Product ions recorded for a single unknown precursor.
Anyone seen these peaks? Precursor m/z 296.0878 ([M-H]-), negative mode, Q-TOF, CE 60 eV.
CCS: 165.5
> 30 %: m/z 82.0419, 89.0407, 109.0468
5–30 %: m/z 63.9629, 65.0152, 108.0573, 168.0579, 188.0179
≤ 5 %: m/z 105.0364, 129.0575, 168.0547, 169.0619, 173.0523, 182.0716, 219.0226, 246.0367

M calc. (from [M-H]-): 296.0878 + 1.0073 = 297.0951 Da
Formula: C13H16FN3O2S, +1.2 ppm, RDBE 7 (one of 34 candidates at 10 ppm).
Sub-formulas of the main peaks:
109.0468 C7H6F-, loss of C6H9N3O2S
108.0573 C5H6N3-, loss of C8H9FO2S
63.9629 O2S-, loss of C13H15FN3
Final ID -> Cc1ccc(F)c(S(=O)(=O)Nc2ccnn2C(C)C)c1 | C13H16FN3O2S
